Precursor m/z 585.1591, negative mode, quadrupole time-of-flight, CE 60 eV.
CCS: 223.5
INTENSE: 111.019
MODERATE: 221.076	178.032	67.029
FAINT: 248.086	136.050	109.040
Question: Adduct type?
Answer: [2M-H]-
Question: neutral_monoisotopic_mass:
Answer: 293.0834
Question: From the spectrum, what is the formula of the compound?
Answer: C13H15N3O3S
Question: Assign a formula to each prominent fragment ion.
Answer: 248.086 C12H14N3OS-, 136.050 C6H6N3O-, 111.019 C4H3N2O2-, 67.029 C3H3N2-
Question: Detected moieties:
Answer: carboxylic acid; amide; thiophene; imidazole
Question: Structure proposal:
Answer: n1cn(CCNC(=O)c2ccc(CC)s2)cc1C(=O)O
